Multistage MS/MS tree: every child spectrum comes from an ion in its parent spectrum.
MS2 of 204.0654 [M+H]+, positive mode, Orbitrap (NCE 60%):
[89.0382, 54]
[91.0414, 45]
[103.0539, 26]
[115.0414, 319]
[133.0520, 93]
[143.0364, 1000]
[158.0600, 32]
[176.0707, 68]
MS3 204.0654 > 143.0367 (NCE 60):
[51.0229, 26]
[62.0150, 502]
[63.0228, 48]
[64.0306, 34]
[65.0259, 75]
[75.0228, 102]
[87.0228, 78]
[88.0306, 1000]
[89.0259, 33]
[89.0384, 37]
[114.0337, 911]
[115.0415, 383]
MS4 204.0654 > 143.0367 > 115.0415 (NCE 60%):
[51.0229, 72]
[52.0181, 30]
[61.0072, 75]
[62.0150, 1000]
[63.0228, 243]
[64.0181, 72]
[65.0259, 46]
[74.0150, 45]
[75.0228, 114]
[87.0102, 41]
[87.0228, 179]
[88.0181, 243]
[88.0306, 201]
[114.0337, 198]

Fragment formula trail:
C11H10NO3+ -(C2H5O2)-> C9H5NO+ -(CO)-> C8H5N+
Q: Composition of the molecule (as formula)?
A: C11H9NO3
Q: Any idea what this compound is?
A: 1-methoxyisoquinoline-3-carboxylic acid
Q: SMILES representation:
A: COc1nc(C(=O)O)cc2ccccc12
